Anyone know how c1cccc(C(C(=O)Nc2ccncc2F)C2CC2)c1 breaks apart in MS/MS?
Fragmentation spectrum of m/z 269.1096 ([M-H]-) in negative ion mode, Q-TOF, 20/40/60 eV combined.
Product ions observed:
249.103 999 C16H13N2O-
269.109 991 C16H14FN2O-
131.086 92 C10H11-
141.071 73 C11H9-
119.024 66 C6H3N2O-
111.037 61 C5H4FN2-
